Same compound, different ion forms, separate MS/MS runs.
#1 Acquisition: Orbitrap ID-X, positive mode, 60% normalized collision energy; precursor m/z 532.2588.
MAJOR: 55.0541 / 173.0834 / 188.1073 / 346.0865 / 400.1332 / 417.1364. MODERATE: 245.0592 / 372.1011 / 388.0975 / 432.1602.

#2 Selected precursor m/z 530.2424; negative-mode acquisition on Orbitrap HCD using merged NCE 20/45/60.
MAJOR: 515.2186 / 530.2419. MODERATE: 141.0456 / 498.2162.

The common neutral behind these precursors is 531.2515 from 532.2588 as [M+H]+, 531.2497 from 530.2424 as [M-H]-.
{"formula": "C29H34ClN7O", "fragments": "from the [M+H]+ precursor, 417.1364 C23H20ClN5O+, 400.1332 C23H19ClN5+, 346.0865 C19H13ClN5+, 188.1073 C12H14NO+, 55.0541 C4H7+", "smiles": "c1(OC)cc(N2CCC(N3CCN(C)CC3)CC2)ccc1Nc1ncc(Cl)c(-c2c[nH]c3ccccc23)n1", "name": "HG-14-10-04"}
